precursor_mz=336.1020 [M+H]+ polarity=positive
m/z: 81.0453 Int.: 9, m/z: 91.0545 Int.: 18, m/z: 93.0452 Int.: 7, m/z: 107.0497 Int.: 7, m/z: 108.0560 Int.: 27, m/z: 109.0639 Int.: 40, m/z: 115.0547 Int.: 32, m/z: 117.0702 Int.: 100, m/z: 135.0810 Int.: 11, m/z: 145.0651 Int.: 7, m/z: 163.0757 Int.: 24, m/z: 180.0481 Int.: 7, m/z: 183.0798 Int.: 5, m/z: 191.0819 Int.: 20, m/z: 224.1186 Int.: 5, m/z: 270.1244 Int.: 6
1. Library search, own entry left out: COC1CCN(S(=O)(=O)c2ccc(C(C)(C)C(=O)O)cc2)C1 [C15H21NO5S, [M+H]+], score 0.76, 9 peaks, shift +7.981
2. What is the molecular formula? C15H17N3O4S
3. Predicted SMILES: CC(C)(C(=O)O)c1ccc(S(=O)(=O)NCc2ncccn2)cc1
4. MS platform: Bruker timsTOF Pro 2
5. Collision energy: 40 eV
6. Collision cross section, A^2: 182.3
